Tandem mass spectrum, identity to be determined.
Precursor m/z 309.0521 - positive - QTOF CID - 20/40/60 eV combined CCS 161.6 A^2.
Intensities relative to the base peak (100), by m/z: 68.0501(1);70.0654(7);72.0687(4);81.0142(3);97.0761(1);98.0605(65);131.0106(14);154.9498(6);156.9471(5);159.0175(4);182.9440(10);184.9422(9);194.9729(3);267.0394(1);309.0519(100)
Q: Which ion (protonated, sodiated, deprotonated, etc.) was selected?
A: [M+H]+
Q: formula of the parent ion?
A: C11H12F3N2O3S+
Q: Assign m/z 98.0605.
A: C5H8NO+
Q: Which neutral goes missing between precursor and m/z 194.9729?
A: C5H10N2O
Q: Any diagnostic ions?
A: 70.0654 = pyrrolinium (proline/pyrrolidine immonium)
Q: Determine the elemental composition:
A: C11H11F3N2O3S
Q: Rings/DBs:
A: 6
Q: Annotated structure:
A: CN1CC(NS(=O)(=O)c2cc(F)c(F)c(F)c2)CC1=O
